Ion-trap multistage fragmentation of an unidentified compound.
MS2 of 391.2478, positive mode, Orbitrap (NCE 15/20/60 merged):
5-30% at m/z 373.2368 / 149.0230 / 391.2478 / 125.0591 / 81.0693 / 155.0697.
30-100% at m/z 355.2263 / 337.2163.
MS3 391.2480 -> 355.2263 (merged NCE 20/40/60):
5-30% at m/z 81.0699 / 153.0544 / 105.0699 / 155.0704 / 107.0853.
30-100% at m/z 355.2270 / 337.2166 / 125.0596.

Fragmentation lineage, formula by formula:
C23H35O5+ -(H4O2)-> C23H31O3+
Question: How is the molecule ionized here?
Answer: [M+H]+
Question: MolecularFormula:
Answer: C23H34O5
Question: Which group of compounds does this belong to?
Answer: Steroids and steroid derivatives
Question: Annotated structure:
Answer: CC12CCC(O)CC1(O)CCC1C2CCC2(C)C(C3=CC(=O)OC3)CCC12O
Question: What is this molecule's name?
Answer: Periplogenin
